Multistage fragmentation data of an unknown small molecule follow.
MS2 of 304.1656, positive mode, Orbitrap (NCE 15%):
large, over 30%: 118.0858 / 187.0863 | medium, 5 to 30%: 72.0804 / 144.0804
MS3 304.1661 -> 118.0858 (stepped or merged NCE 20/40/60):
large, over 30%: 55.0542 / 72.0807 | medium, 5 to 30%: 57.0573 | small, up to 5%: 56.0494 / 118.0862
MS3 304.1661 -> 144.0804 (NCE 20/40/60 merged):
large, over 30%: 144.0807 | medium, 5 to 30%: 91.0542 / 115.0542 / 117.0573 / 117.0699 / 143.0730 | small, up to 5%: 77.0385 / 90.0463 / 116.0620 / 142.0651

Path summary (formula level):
C16H22N3O3+ -(C11H10N2O)-> C5H12NO2+
C16H22N3O3+ -(C6H12N2O3)-> C10H10N+
Q: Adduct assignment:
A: [M+H]+
Q: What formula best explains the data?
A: C16H21N3O3
Q: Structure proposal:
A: CC(C)C(NC(=O)NCCc1c[nH]c2ccccc12)C(=O)O
